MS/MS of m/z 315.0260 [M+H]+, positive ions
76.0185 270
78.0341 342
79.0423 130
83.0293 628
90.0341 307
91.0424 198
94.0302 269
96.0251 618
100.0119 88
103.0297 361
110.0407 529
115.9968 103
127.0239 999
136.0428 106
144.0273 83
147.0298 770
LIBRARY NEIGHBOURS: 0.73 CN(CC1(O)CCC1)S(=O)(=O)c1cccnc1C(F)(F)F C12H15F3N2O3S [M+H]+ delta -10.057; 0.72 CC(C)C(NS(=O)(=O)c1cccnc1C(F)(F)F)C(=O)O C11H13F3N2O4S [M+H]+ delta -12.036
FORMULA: C9H9F3N2O5S
PRECURSOR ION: C9H10F3N2O5S+
RDBE: 5
SMILES: O=S(=O)(NCC(O)C(=O)O)c1cccnc1C(F)(F)F
NAME: (2S)-2-hydroxy-3-[2-(trifluoromethyl)pyridine-3-sulfonamido]propanoic acid
INSTRUMENT: Bruker timsTOF Pro 2
COLLISION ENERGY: 60 eV
CCS: 153.8
